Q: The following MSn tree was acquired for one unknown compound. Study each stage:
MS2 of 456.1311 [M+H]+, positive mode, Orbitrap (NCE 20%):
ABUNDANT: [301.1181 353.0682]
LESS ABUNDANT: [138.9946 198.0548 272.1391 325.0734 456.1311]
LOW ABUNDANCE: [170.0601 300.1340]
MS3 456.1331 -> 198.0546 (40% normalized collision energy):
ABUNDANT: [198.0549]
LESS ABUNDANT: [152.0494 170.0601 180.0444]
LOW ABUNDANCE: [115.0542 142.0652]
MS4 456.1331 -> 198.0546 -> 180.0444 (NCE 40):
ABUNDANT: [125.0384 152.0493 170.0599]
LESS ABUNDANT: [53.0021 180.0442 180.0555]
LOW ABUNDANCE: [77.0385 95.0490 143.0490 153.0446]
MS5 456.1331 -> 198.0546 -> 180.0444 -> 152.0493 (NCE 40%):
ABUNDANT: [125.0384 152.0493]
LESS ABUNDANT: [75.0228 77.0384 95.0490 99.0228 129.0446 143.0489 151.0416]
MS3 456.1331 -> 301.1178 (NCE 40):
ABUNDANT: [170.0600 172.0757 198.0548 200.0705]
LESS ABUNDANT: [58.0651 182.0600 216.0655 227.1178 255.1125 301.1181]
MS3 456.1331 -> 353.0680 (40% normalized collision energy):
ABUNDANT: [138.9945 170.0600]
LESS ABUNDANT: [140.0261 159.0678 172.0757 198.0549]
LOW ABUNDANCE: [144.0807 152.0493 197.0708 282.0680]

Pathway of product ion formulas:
C23H23ClN3O5+ -(C11H15ClN2O3)-> C12H8NO2+ -(H2O)-> C12H6NO+ -(CO)-> C11H6N+
C23H23ClN3O5+ -(C7H6ClNO)-> C16H17N2O4+
C23H23ClN3O5+ -(C4H9NO2)-> C19H14ClN2O3+
Q: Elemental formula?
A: C23H22ClN3O5
Q: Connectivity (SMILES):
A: CCC(NC(=O)C(Cc1cc(=O)[nH]c2ccccc12)NC(=O)c1ccc(Cl)cc1)C(=O)O
